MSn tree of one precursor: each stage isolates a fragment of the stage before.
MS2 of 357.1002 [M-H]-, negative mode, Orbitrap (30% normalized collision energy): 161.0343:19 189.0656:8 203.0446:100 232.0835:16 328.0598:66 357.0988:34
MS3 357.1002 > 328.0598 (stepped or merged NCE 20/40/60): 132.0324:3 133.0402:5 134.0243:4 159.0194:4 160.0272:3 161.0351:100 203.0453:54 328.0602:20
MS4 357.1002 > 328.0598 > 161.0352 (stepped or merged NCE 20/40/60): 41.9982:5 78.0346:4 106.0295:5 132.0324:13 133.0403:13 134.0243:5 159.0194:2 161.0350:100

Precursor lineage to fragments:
C19H18ClN2O3- -(C2H5)-> C17H13ClN2O3-
Formula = C19H19ClN2O3
Smiles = CCOc1ccc2c(c1)C(NC(C)=O)C(=O)N2Cc1cccc(Cl)c1
